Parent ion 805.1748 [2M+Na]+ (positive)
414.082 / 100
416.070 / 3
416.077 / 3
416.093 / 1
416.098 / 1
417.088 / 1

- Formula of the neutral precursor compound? C14H16F3N5O3S
- Top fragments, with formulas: 414.082 C14H16F3N5NaO3S+
- Degree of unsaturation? 8
- MS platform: Bruker timsTOF Pro 2
- CE: 20/40/60 eV combined
- Collision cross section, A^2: 263.8
